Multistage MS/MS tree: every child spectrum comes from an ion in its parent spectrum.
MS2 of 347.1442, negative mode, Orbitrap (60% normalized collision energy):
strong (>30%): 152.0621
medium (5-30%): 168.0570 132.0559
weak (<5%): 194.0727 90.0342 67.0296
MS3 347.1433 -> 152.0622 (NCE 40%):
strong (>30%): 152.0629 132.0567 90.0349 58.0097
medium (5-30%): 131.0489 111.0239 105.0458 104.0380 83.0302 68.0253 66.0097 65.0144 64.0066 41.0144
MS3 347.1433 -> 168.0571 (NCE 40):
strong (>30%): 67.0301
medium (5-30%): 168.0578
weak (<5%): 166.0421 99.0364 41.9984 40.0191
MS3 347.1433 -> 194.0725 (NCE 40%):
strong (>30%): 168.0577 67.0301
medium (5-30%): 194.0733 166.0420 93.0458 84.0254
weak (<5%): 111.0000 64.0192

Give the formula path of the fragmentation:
C16H17F2N6O- -(C9H10FN3O)-> C7H7FN3-
Adduct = [M-H]-
Formula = C16H18F2N6O
Smiles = Cc1nc(N2CCN(c3ncnc(C4CC4)c3F)CC2)[nH]c(=O)c1F
